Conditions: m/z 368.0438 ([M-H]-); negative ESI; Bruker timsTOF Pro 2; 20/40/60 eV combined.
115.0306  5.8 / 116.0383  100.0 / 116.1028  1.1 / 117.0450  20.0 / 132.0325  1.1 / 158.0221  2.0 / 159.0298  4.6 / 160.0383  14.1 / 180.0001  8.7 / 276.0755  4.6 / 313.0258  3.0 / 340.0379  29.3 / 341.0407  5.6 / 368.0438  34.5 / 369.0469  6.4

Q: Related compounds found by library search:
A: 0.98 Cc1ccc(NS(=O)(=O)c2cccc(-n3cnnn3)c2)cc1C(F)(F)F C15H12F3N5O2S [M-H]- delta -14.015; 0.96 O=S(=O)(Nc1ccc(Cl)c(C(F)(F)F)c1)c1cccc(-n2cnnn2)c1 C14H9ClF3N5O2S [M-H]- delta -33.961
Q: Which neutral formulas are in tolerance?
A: C14H10F3N5O2S (+0.9 ppm), C15H13ClFN3O5 (-4.6 ppm), C13H12FN5O5S (-8.8 ppm), C11H20Cl2F2NO4P (+9.7 ppm); 149 CHNOPSFCl formulas within 10 ppm
Q: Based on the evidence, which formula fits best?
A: C14H10F3N5O2S
Q: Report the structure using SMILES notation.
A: O=S(=O)(Nc1cccc(C(F)(F)F)c1)c1cccc(-n2cnnn2)c1
